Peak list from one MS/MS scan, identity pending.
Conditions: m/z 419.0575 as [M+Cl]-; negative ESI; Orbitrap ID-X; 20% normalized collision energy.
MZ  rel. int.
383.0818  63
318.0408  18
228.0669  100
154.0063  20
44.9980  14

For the [M+Cl]- case the neutral comes to 419.0575 - 34.9694 = 384.0881 Da.
Candidate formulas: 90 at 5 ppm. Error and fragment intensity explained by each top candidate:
C12H17N8O3PS -0.2 ppm, 100%
C17H20O8S +0.5 ppm, 100%
C13H17ClN8O2S -0.7 ppm, 100%
C20H17ClN2O4 +1.1 ppm, 100%
C10H20N6O6S2 -1.2 ppm, 100%
Tied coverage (C20H17ClN2O4 / C17H20O8S). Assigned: C20H17ClN2O4 | +1.1 ppm | RDBE 13
Key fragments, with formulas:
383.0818 C20H16ClN2O4-, loss of hydrogen chloride (ClH)
228.0669 C13H10NO3-, loss of C7H7Cl2NO
154.0063 C7H5ClNO-, loss of C13H12ClNO3
44.9980 CHO2-, loss of C19H16Cl2N2O2
Give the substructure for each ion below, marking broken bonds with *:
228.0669 *C(Cc1cc(=O)[nH]c2ccccc12)C(=O)OC
154.0063 *NC(=O)c1ccc(Cl)cc1
Annotated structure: Rebamipide methyl ester (C20H17ClN2O4), COC(=O)C(Cc1cc(=O)[nH]c2ccccc12)NC(=O)c1ccc(Cl)cc1
